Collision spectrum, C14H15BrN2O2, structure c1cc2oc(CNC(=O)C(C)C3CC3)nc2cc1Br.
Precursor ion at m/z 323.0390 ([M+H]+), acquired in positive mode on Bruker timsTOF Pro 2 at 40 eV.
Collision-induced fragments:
69.070	6	C5H9+
103.042	5	C7H5N+
181.960	7	C7H5BrN+
197.955	8	C7H5BrNO+
209.955	100	C8H5BrNO+
CCS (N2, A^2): 168.5
